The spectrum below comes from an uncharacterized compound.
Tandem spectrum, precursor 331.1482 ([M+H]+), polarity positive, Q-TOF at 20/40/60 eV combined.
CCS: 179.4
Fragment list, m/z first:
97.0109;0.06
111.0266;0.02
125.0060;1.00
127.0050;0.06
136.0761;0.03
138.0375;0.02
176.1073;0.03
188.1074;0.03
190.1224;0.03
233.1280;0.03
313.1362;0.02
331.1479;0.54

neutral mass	330.1402
precursor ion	C18H23N2O2S+
fragments	188.1074 C12H14NO+; 176.1073 C11H14NO+; 136.0761 C8H10NO+; 125.0060 C6H5OS+; 97.0109 C5H5S+
formula	C18H22N2O2S
rdbe	9
groups	amide, methoxy, aniline nitrogen, benzene ring, pyrrolidine, thiophene
smiles	c1cc(OC)cc(N2CCC(CNC(=O)c3ccc(C)s3)C2)c1
